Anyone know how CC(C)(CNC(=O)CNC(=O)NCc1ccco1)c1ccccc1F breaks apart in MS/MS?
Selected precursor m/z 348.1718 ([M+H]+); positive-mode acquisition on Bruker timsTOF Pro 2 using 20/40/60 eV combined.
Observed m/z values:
81.0336:24 [C5H5O+]
109.0452:63 [C7H6F+]
123.0604:4 [C8H8F+]
151.0924:12 [C10H12F+]
168.1189:21 [C10H15FN+]
181.0616:4 [C8H9N2O3+]
225.1406:100 [C12H18FN2O+]
251.1194:6 [C13H16FN2O2+]
271.1663:3
289.1776:2
301.1772:8 [C17H23N3O2+]
CCS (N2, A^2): 184.2
